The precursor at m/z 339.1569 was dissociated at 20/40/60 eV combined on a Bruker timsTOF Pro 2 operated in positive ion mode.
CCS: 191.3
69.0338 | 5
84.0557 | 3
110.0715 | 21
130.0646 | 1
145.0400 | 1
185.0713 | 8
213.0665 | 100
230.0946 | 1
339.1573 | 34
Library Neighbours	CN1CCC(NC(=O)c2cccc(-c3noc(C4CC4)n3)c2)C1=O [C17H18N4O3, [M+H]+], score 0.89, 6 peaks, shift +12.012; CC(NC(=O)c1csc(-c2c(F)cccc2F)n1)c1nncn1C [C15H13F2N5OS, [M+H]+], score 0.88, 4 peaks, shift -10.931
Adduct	[M+H]+
Neutral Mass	338.1491
Candidate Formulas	C17H18N6O2 (+1.5 ppm), C16H23ClN4O2 (-3.9 ppm), C16H22N2O6 (+5.4 ppm), C13H24ClFN4O3 (-7.3 ppm); 56 CHNOPSFCl formulas within 10 ppm
Formula	C17H18N6O2
Fragments	213.0665 C12H9N2O2+; 185.0713 C11H9N2O+; 110.0715 C5H8N3+
Rdbe	12
Smiles	n1cnc(C(C)NC(=O)c2cccc(-c3noc(C4CC4)n3)c2)n1C
